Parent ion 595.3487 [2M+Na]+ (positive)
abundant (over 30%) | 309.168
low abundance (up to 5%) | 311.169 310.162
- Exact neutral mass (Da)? 286.1794
- Provide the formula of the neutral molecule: C16H22N4O
- MS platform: Bruker timsTOF Pro 2
- Energy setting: 20 eV
- Collision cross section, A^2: 263.2
